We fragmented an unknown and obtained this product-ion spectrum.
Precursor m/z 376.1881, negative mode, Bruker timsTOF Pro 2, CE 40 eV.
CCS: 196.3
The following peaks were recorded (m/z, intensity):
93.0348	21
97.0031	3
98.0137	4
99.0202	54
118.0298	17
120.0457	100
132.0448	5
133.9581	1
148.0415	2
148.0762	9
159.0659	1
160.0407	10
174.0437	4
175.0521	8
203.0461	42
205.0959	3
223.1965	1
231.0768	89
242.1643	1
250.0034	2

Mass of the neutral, [M-H]- basis: 376.1881 + 1.0073 = 377.1954 Da
Only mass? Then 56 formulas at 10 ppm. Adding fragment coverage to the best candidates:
C19H27N3O5 +0.8 ppm, 99%
C17H24FN7O2 -5.8 ppm, 99%
C18H30F2NO3P +5.9 ppm, 97%
C18H28N5O2P -7.1 ppm, 99%
Rather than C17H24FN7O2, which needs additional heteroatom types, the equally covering C19H27N3O5 is selected (+0.8 ppm, RDBE 8).
Peak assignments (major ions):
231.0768 C12H11N2O3-, loss of C7H15NO2
203.0461 C10H7N2O3-, loss of C9H19NO2
175.0521 C9H7N2O2-, loss of C10H19NO3
160.0407 C9H6NO2-, loss of C10H20N2O3
148.0762 C9H10NO-, loss of C10H16N2O4
120.0457 C7H6NO-, loss of C12H20N2O4
118.0298 C7H4NO-, loss of C12H22N2O4
99.0202 C3H3N2O2-, loss of C16H23NO3
93.0348 C6H5O-, loss of C13H21N3O4
Spectrum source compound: N1(C(=O)NCC(=O)NC2CCOc3ccccc32)CCOC(COCC)C1, C19H27N3O5.
